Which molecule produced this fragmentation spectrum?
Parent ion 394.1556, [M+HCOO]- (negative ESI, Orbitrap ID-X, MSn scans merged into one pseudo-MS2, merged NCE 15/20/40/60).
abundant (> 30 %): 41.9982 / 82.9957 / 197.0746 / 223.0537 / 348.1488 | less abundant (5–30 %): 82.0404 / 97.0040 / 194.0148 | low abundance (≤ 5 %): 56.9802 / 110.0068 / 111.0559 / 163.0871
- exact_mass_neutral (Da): 349.1572
- Can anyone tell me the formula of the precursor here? C17H24N5O4S-
- Which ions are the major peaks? 348.1488 C16H22N5O2S-, 223.0537 C10H11N2O2S-, 197.0746 C9H13N2OS-, 82.9957 C4H3S-, 41.9982 CNO-
- Which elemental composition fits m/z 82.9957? C4H3S-
- What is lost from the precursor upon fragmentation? CH2O2 (formic acid from the adduct) to 348.1488
- Which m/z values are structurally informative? 41.9982 = cyanate
- What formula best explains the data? C16H23N5O2S
- Degree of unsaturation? 8
- Moieties: amide; urea; thiophene; pyrazole
- Translate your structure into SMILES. CCCn1nccc1NC(=O)NC(CC)C(=O)NCc1cccs1
